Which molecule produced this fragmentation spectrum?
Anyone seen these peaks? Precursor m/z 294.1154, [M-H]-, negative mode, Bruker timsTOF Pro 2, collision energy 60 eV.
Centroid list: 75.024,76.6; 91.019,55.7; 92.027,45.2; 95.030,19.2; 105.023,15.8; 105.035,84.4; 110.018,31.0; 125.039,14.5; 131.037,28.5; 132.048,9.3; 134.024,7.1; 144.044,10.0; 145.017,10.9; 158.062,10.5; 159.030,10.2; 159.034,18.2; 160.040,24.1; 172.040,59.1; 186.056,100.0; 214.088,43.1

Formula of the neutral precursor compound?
C15H18FNO4
Can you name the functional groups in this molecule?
carboxylic acid, amide, methoxy, benzene ring, aryl fluoride
Inferred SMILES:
c1ccc(OC)c(F)c1C(=O)NC1(C(=O)O)CCCCC1
